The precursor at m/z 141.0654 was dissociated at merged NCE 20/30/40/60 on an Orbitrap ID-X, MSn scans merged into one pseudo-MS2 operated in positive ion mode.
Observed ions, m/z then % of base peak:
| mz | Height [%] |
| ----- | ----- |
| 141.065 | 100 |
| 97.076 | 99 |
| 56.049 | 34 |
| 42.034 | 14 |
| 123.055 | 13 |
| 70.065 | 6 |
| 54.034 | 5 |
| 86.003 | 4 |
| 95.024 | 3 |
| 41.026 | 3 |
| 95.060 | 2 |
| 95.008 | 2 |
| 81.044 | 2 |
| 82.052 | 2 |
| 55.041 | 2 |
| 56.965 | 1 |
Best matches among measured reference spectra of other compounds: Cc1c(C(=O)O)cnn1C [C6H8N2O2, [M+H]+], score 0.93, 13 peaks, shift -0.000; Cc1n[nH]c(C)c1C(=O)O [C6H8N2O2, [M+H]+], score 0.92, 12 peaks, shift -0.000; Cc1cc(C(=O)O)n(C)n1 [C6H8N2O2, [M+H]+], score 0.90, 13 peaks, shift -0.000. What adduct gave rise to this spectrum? [M+H]+. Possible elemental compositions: C6H8N2O2 (-3.2 ppm). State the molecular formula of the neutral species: C6H8N2O2. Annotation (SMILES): Cc1cnn(C)c1C(=O)O.
